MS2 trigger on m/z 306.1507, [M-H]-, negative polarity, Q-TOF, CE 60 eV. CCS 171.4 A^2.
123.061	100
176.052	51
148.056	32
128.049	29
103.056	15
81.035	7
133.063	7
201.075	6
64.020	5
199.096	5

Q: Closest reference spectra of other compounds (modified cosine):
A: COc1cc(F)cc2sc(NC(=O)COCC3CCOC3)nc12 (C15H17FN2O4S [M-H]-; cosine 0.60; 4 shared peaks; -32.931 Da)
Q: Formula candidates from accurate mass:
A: C14H27Cl2N3 (-0.7 ppm), C17H22FNO3 (-1.3 ppm), C12H23ClFN5O (+1.5 ppm); 22 CHNOPSFCl formulas within 10 ppm
Q: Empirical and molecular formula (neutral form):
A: C17H22FNO3
Q: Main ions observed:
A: 176.052 C10H7FNO-, 148.056 C9H7FN-, 128.049 C9H6N-, 123.061 C8H8F-, 81.035 C5H5O-
Q: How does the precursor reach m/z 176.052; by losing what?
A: C7H14O2
Q: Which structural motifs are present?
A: amide; alcohol; benzene ring; aryl fluoride
Q: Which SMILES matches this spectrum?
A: Cc1cc(F)cc(C)c1C(=O)NC1CC(O)C12CCOCC2
